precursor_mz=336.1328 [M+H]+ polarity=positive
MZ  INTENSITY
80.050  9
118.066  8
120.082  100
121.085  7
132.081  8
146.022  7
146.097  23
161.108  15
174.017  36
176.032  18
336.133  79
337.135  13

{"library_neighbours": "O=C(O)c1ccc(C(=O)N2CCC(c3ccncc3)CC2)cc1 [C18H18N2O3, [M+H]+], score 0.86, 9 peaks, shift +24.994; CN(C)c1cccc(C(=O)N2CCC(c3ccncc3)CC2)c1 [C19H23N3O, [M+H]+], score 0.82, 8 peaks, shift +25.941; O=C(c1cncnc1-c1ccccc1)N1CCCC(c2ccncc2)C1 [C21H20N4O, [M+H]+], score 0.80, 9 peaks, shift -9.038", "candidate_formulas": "C14H18ClN7O (-1.8 ppm), C17H16F3N3O (+2.9 ppm), C12H23ClN5O2P (-6.8 ppm), C12H19F2N5O2S (+8.3 ppm); 58 CHNOPSFCl formulas within 10 ppm", "formula": "C17H16F3N3O", "smiles": "O=C(c1cnccc1C(F)(F)F)N1CCC(c2ccncc2)CC1", "instrument": "Bruker timsTOF Pro 2", "collision_energy": "40 eV", "ccs": "181.7"}
